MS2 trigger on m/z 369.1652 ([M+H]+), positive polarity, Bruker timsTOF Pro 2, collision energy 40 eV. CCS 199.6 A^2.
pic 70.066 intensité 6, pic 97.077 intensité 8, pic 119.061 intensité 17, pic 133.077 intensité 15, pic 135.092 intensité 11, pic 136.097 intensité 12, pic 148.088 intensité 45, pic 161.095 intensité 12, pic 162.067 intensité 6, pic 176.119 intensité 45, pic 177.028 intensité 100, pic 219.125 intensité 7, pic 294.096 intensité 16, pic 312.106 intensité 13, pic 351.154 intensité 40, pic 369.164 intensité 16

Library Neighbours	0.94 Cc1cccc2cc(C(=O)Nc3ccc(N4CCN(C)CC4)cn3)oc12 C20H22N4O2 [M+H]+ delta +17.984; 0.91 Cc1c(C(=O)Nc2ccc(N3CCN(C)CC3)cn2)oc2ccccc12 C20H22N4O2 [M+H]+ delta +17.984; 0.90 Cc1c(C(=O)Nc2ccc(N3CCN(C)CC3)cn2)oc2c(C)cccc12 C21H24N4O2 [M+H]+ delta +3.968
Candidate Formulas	C16H19F3N6O (+1.8 ppm), C17H25ClN4O3 (-9.8 ppm), C12H24N4O9 (+9.8 ppm); 81 CHNOPSFCl formulas within 10 ppm
Formula	C16H19F3N6O
Smiles	CN1CCN(c2ccc(NC(=O)c3cnn(CC(F)(F)F)c3)nc2)CC1
Name	N-[5-(4-methylpiperazin-1-yl)pyridin-2-yl]-1-(2,2,2-trifluoroethyl)-1H-pyrazole-4-carboxamide
